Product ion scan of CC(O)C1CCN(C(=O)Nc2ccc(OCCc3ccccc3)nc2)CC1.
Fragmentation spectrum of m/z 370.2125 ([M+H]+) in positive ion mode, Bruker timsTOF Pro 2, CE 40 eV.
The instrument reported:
Peak m/z: 77.039 79.055 103.055 105.070 112.113 130.124 137.036
abundance: 60 53 77 1000 41 46 207
CCS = 197.6
